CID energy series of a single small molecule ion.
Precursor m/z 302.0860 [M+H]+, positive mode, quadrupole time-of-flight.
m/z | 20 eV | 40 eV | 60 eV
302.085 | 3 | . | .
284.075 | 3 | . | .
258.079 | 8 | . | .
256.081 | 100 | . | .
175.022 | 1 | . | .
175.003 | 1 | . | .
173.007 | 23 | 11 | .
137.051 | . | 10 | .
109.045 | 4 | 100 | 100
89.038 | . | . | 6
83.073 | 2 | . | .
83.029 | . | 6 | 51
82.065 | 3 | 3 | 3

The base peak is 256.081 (C12H15FNO2S+) when the collision energy is low and 109.045 (C7H6F+) when it is high.
FRAGMENTS	256.081 C12H15FNO2S+, 173.007 C7H6FO2S+, 109.045 C7H6F+
FORMULA	C13H16FNO4S
SMILES	Cc1cc(S(=O)(=O)N2CCC(C)(C(=O)O)C2)ccc1F
NAME	1-(4-fluoro-3-methylbenzenesulfonyl)-3-methylpyrrolidine-3-carboxylic acid
